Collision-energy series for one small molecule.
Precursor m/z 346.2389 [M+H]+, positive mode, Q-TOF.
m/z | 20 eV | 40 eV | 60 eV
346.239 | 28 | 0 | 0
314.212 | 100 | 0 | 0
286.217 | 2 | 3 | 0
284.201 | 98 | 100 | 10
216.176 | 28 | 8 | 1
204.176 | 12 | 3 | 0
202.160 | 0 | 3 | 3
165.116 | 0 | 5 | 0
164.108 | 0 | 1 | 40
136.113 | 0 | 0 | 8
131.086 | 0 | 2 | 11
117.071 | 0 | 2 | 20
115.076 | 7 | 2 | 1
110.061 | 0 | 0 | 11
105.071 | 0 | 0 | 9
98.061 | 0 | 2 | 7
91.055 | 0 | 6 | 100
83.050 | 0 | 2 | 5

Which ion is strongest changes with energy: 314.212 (C20H28NO2+) at the low end, 91.055 (C7H7+) at the high end.
For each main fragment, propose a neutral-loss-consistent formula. 314.212 C20H28NO2+; 284.201 C19H26NO+; 216.176 C15H22N+; 204.176 C14H22N+; 164.108 C10H14NO+; 131.086 C10H11+; 117.071 C9H9+; 110.061 C6H8NO+
Candidate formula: C21H31NO3
Putative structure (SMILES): COC1(C(=O)N2CCCC(CCCc3ccccc3)C2)CCOCC1
